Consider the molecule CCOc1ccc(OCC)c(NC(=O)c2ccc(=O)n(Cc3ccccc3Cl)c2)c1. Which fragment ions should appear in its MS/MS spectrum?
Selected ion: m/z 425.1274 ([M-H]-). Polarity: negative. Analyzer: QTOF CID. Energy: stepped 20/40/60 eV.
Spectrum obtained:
425.127 <999>[C23H22ClN2O4-]  367.049 <313>[C19H12ClN2O4-]  242.027 <177>  396.088 <103>[C21H17ClN2O4-]  149.013 <99>
242.037 <62>  304.031 <25>
